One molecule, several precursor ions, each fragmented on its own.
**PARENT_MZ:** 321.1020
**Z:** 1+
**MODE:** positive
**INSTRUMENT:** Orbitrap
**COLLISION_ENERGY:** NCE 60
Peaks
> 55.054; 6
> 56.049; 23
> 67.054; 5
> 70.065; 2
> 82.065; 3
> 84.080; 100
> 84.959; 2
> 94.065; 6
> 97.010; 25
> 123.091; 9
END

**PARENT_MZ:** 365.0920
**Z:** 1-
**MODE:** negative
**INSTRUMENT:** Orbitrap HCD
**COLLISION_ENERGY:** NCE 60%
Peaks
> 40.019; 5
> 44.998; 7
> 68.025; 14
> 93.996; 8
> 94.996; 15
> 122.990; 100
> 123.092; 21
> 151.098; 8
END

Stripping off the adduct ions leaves 320.0947 from 321.1020 as [M+H]+; 320.0938 from 365.0920 as [M+HCOO]-.
FORMULA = C14H16N4O3S
FRAGMENTS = from the [M+H]+ precursor, 97.010 C5H5S+; 94.065 C6H8N+; 84.080 C5H10N+; 56.049 C3H6N+; 55.054 C4H7+
SMILES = O=C(O)c1cn(C2CCCN(C(=O)Cc3ccsc3)C2)nn1
